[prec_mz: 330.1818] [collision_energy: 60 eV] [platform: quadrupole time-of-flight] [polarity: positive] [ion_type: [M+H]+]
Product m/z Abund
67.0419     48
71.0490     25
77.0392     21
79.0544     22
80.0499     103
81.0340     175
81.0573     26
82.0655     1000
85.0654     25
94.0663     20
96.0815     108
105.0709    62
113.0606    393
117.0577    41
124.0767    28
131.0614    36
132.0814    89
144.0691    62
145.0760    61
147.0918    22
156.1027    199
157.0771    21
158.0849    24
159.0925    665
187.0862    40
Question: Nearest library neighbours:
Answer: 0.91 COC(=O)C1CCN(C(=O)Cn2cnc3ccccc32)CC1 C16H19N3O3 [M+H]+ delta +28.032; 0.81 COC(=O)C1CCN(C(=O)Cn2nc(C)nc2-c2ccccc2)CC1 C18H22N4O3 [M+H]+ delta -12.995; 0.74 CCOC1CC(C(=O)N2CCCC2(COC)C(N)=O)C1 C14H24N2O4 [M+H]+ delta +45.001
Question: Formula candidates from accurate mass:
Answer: C18H23N3O3 (+1.8 ppm), C15H30ClF2NS (-3.1 ppm), C16H28NO4P (-3.3 ppm), C13H29F2N3S2 (-7.8 ppm), C11H28N3O6P (+9.0 ppm); 36 CHNOPSFCl formulas within 10 ppm
Question: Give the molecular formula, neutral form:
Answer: C18H23N3O3
Question: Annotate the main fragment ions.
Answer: 159.0925 C10H11N2+; 113.0606 C6H9O2+; 82.0655 C5H8N+
Question: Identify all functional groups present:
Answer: ester; amide; methoxy; benzene ring; piperidine; imidazole
Question: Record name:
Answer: methyl 1-[2-(5,6-dimethyl-1H-1,3-benzodiazol-1-yl)acetyl]piperidine-4-carboxylate
Question: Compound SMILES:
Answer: COC(=O)C1CCN(C(=O)Cn2cnc3cc(C)c(C)cc32)CC1
